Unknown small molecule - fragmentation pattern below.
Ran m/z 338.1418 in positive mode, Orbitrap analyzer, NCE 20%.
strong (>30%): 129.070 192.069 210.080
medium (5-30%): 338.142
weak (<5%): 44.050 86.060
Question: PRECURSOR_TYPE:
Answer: [M+H]+
Question: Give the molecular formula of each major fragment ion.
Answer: 210.080 C7H16NO4S+; 192.069 C7H14NO3S+; 129.070 C10H9+; 86.060 C4H8NO+
Question: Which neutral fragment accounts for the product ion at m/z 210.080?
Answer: C10H8
Question: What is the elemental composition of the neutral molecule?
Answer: C17H23NO4S
Question: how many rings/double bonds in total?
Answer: 7
Question: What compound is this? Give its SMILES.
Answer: CC(C)S(=O)(=O)CC(=O)N1CCOC2(CCc3ccccc32)C1
